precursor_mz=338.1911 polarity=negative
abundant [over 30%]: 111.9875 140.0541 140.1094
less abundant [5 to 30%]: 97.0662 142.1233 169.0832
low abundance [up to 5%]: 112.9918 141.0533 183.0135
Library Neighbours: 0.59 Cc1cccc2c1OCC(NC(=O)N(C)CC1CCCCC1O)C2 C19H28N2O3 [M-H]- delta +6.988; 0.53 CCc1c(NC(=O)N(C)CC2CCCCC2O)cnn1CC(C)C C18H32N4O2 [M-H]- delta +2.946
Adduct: [M-H]-
Formula: C17H29N3O2S
Precursor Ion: C17H28N3O2S-
Smiles: CC(C)Cc1ncc(CNC(=O)N(C)CC2CCCCC2O)s1
Instrument: Bruker timsTOF Pro 2
Collision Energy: 40 eV
Ccs: 190.5
